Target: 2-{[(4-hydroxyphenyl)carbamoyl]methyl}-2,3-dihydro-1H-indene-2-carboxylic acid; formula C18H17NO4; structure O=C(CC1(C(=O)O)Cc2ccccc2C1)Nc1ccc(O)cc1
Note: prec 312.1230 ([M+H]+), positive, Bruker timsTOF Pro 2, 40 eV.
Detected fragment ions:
91.0551:7[C7H7+] 93.0337:6[C6H5O+] 108.0451:100[C6H6NO+] 110.0604:12[C6H8NO+] 115.0540:4[C9H7+] 129.0707:94[C10H9+] 131.0863:51[C10H11+] 133.0658:7[C9H9O+] 136.0404:9[C7H6NO2+] 157.0651:3[C11H9O+] 224.1091:3[C15H14NO+] 266.1177:9[C17H16NO2+]
